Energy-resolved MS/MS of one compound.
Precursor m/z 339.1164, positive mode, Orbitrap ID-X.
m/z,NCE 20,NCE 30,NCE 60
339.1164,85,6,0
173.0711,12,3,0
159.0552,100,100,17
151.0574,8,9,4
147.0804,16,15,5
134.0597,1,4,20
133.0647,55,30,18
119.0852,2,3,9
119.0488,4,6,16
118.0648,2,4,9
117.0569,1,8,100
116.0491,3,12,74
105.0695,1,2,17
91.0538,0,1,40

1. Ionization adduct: [M+H]+
2. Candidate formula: C19H18N2O2S
3. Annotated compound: 1-(2,5-dimethylphenyl)-2-{[5-(2-methylphenyl)-1,3,4-oxadiazol-2-yl]sulfanyl}ethanone
4. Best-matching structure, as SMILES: Cc1ccc(C)c(C(=O)CSc2nnc(-c3ccccc3C)o2)c1
